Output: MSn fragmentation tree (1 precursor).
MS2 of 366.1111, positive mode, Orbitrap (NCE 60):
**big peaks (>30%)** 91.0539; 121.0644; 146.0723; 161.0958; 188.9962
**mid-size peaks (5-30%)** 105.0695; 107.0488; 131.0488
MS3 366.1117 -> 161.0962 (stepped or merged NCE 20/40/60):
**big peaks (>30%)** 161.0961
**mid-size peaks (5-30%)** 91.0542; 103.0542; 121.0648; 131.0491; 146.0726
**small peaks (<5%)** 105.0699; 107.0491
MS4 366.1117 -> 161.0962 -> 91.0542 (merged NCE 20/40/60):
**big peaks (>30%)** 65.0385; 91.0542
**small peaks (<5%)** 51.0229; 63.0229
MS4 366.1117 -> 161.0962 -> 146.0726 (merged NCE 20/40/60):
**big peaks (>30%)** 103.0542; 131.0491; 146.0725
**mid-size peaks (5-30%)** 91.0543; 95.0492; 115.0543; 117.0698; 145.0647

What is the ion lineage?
C16H20N3O5S+ -(C5H7N3O4S)-> C11H13O+ -(C4H6O)-> C7H7+
C16H20N3O5S+ -(C5H7N3O4S)-> C11H13O+ -(CH3)-> C10H10O+
1. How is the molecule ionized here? [M+H]+
2. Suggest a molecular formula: C16H19N3O5S
3. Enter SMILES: COc1cccc(C2CCCN2S(=O)(=O)c2cnn(CC(=O)O)c2)c1
